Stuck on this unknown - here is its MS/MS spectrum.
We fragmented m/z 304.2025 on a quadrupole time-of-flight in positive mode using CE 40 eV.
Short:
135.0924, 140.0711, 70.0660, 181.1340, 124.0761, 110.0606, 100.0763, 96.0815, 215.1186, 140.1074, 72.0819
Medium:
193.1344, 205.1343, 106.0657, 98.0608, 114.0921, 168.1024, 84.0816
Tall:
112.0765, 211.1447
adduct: [M+H]+
neutral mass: 303.1947
precursor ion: C17H26N3O2+
fragments: 211.1447 C11H19N2O2+; 205.1343 C12H17N2O+; 193.1344 C11H17N2O+; 168.1024 C9H14NO2+; 114.0921 C6H12NO+; 112.0765 C6H10NO+; 106.0657 C7H8N+; 98.0608 C5H8NO+
diagnostic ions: 84.0816 = tetrahydropyridinium (piperidine type); 70.0660 = pyrrolinium (proline/pyrrolidine immonium)
formula: C17H25N3O2
rdbe: 7
groups: amide; alcohol; tertiary amine; pyridine; piperidine; pyrrolidine
name: 1-[2-(pyridin-4-yl)ethyl]-3-(pyrrolidine-1-carbonyl)piperidin-3-ol
smiles: c1cc(CCN2CCCC(O)(C(=O)N3CCCC3)C2)ccn1
